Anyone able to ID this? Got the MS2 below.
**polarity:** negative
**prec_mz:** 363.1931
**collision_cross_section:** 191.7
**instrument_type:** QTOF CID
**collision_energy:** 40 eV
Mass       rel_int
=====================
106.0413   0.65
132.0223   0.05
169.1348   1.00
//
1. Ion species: [M+HCOO]-
2. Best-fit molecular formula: C18H26N2O3
3. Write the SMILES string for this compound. C(C(=O)NCCNC(=O)CC1CCCC1)c1ccc(OC)cc1
